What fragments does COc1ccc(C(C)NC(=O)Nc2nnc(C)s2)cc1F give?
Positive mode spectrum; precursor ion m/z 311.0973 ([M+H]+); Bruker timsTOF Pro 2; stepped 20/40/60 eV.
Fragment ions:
strong (>30%): 116.0282 153.0715
medium (5-30%): 75.0015 99.0015 138.0479 142.0075 311.0977
weak (<5%): 103.0545
CCS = 172.6
